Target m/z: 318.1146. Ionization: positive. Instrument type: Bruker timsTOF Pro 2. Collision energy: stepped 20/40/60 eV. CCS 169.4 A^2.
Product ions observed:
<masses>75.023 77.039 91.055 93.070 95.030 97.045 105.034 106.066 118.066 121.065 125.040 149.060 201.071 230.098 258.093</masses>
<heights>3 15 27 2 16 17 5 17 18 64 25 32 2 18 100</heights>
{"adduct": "[M+H]+", "formula": "C17H16FNO4", "groups": "ester; amide; methoxy; benzene ring; aryl fluoride", "smiles": "c1cccc(F)c1OCC(=O)NC(C(=O)OC)c1ccccc1"}
